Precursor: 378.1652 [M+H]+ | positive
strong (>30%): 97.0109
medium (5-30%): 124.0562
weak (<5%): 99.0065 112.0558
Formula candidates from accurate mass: C13H24ClN7O4 (+0.2 ppm), C13H30Cl2FN5S (-1.0 ppm), C19H24FN3O2S (+1.6 ppm), C21H22F3NO2 (-6.2 ppm), C11H25F2N5O5S (+9.2 ppm); 94 CHNOPSFCl formulas within 10 ppm
Molecular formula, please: C19H24FN3O2S
Which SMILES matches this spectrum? c1cc(F)ccc1NC(=O)CN(CC(=O)NCc1cccs1)C(C)(C)C
Instrument: Bruker timsTOF Pro 2
CE: 60 eV
CCS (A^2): 192.9
